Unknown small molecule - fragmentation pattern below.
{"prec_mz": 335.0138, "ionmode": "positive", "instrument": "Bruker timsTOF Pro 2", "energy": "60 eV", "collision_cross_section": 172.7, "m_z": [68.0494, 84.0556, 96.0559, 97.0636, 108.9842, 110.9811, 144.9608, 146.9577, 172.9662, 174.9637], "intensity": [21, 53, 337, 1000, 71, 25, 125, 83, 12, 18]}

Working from [M+H]+: M = 335.0138 - 1.0073 = 334.0065 Da.
Q: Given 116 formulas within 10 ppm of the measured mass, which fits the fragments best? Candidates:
C9H6Cl2F2N8 +1.4 ppm, 100%
C11H8F2N2O6S -1.8 ppm, 100%
C11H12Cl2N4O2S +2.2 ppm, 100%
C15H9ClFN2O2P -2.7 ppm, 100%
C10H12ClN4O3PS +2.7 ppm, 100%
Equally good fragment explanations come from C11H12Cl2N4O2S and C9H6Cl2F2N8. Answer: C11H12Cl2N4O2S, with +2.2 ppm error and RDBE 7.
Peak-by-peak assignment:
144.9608 C6H3Cl2+, loss of C5H10N4O2S
108.9842 C6H2Cl+, loss of C5H11ClN4O2S
96.0559 C4H6N3+, loss of C7H7Cl2NO2S
84.0556 C3H6N3+, loss of C8H7Cl2NO2S
Structural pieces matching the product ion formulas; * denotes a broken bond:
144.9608 *c1cc(Cl)ccc1Cl
96.0559 *Cc1nc(C)n[nH]1
84.0556 *c1nc(C)n[nH]1
Everything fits Cc1n[nH]c(CN(C)S(=O)(=O)c2cc(Cl)ccc2Cl)n1, a C11H12Cl2N4O2S molecule.
